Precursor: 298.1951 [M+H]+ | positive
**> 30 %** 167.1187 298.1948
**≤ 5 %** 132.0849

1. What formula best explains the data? C15H27N3OS
2. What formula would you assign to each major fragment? 167.1187 C9H15N2O+
3. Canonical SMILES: C1CSC(C)(C)CN1C(=O)NCC1CCN(C2CC2)C1
4. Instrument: Bruker timsTOF Pro 2
5. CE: 20 eV
6. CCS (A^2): 171.2
